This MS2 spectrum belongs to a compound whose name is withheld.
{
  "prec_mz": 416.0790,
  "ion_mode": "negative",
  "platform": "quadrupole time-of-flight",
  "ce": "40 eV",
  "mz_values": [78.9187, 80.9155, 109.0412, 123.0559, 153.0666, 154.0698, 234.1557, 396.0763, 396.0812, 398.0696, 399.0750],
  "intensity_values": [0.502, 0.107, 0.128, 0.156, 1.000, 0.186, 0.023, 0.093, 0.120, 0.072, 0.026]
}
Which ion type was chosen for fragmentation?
[M-H]-
Elemental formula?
C17H22BrF2N3O2
Proposed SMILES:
C1C(NC(=O)C2COCCN2CC(F)F)CCN1c1ccccc1Br
